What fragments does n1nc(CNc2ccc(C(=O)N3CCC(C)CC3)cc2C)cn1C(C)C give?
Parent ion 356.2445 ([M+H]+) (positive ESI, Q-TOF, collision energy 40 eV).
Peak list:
**Intense (>30%)** 134.0604 [C8H8NO+]
**Moderate (5-30%)** 81.0579 [C5H7N+] 126.0918 [C7H12NO+] 233.1653 [C14H21N2O+] 257.1402 [C14H17N4O+]
**Faint (<5%)** 77.0393 [C6H5+] 79.0549 [C6H7+] 80.0503 [C5H6N+] 83.0863 [C6H11+] 94.0655 [C6H8N+] 96.0811 [C6H10N+] 106.0655 [C7H8N+] 142.0657 [C10H8N+] 170.0607 [C11H8NO+] 172.0765 [C11H10NO+] 186.1158 [C12H14N2+] 187.0874 [C11H11N2O+] 217.1707 [C14H21N2+]
